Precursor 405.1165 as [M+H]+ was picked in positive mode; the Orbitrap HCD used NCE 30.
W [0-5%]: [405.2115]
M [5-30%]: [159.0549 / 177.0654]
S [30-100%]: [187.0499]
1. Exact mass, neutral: 404.1096
2. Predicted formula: C19H15F3N4O3
3. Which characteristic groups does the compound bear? amide; benzene ring; pyridine; pyrimidine; trifluoromethyl
4. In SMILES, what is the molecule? O=C(Cn1cnc2ccccc2c1=O)N1CC(Oc2ccnc(C(F)(F)F)c2)C1
